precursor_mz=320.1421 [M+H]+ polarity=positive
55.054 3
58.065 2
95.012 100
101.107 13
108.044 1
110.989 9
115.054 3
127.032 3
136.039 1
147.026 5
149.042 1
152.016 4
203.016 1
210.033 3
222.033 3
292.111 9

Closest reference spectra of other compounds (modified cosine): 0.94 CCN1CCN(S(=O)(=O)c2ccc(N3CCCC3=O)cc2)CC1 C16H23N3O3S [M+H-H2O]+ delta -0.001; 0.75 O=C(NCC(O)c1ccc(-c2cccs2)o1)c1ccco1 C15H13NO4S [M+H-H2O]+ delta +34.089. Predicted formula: C16H21N3O2S. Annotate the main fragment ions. 292.111 C14H18N3O2S+; 101.107 C5H13N2+; 95.012 C5H3O2+. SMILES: CN1CCN(C(CNC(=O)c2ccco2)c2ccsc2)CC1. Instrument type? Orbitrap ID-X. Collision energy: NCE 60.
